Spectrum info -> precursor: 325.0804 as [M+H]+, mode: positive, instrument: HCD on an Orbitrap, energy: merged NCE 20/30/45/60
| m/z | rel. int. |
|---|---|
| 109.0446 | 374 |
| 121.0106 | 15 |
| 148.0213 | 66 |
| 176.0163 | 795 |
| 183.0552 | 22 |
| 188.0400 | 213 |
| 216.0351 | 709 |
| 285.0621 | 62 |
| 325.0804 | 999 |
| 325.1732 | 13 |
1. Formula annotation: C18H13FN2OS
2. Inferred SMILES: N#CCSc1nccc2c(OCc3ccc(F)cc3)cccc12
